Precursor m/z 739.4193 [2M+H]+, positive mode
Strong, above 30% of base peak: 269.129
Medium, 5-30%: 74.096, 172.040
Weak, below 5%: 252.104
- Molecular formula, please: C21H27N3O3
- Annotate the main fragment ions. 269.129 C16H17N2O2+; 252.104 C16H14NO2+; 172.040 C10H6NO2+; 74.096 C4H12N+
- Candidate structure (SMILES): CCN(CC)C(=O)C1(NC(=O)c2cc3ccccc3c(=O)[nH]2)CCCCC1
- Which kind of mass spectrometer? Bruker timsTOF Pro 2
- Which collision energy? 60 eV
- Collision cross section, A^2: 259.5
